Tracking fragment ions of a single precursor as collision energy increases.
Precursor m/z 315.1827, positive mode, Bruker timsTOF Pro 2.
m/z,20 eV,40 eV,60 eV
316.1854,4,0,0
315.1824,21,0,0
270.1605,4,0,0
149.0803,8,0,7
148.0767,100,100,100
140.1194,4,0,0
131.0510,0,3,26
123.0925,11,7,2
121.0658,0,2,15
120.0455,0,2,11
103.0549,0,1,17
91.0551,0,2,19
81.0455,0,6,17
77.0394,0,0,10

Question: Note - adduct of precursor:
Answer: [M+H]+
Question: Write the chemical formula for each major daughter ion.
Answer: 148.0767 C9H10NO+, 131.0510 C9H7O+, 123.0925 C7H11N2+, 121.0658 C8H9O+, 120.0455 C7H6NO+, 103.0549 C8H7+, 91.0551 C7H7+, 81.0455 C4H5N2+
Question: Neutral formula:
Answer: C17H22N4O2
Question: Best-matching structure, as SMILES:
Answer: C1(C(=O)NCc2ccn(C(C)C)n2)NCCOc2ccccc21
